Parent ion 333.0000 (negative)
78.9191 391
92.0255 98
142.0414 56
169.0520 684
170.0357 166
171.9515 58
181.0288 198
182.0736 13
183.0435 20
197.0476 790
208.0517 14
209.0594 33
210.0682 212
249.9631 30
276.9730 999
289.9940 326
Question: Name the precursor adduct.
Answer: [M-H]-
Question: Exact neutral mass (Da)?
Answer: 334.0065
Question: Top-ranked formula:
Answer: C13H11BrN4O2
Question: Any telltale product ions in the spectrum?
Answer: 78.9191 = bromide
Question: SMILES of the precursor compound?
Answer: CC1Oc2ccc(Nc3ncncc3Br)cc2NC1=O
Question: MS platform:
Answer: Bruker timsTOF Pro 2
Question: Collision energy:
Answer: 40 eV
Question: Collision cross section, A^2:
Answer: 167.2
